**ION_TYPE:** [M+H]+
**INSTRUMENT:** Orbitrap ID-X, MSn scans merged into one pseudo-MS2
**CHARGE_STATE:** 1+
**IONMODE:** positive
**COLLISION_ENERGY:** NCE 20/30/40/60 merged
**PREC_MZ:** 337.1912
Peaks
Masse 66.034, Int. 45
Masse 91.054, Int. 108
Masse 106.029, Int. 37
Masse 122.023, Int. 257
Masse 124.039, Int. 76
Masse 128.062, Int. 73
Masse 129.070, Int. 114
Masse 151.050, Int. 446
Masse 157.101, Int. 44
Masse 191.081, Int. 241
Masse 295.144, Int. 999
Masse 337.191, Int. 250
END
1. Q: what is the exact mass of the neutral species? 336.1838
2. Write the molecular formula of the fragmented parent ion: C21H25N2O2+
3. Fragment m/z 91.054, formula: C7H7+
4. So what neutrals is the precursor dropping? C3H6 (propene) to 295.144
5. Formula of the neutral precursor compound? C21H24N2O2
6. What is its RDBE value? 11
7. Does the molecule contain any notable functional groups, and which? amide, benzene ring, pyridine
8. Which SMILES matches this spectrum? CC(C)Oc1ccc(C(=O)N2CC3(CC(c4ccccc4)C3)C2)cn1
9. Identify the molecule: 6-phenyl-2-[6-(propan-2-yloxy)pyridine-3-carbonyl]-2-azaspiro[3.3]heptane
